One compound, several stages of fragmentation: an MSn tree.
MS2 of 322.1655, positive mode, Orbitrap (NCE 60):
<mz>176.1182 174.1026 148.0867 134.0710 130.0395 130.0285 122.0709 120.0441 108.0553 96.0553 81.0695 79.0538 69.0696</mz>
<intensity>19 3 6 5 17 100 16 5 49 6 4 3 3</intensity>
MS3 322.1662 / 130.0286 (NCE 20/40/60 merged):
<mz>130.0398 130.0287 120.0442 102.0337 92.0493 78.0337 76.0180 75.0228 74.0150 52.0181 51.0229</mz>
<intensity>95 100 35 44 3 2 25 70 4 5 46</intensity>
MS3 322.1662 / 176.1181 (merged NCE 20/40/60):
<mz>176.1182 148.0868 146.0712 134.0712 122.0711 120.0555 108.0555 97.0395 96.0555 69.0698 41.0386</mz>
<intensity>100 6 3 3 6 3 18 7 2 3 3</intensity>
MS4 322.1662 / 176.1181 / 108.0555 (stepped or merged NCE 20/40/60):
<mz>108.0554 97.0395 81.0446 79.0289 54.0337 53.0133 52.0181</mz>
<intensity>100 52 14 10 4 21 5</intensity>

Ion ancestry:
C18H20N5O+, minus C10H16N4 gives C8H4NO+
C18H20N5O+, minus C8H6N2O gives C10H14N3+, minus C5H8 gives C5H6N3+
ADDUCT	[M+H]+
FORMULA	C18H19N5O
SMILES	N#Cc1ccc(C(=O)NCC2CCN(c3ncccn3)CC2)cc1
